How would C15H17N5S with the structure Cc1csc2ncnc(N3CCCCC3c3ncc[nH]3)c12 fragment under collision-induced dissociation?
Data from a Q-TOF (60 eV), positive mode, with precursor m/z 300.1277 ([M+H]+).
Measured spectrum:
81.045 296
105.045 70
106.053 196
107.061 213
119.061 311
122.006 264
133.076 69
135.092 145
138.025 87
147.002 76
149.017 999
166.044 157
178.044 100
190.044 110
203.051 66
204.059 917
218.075 67
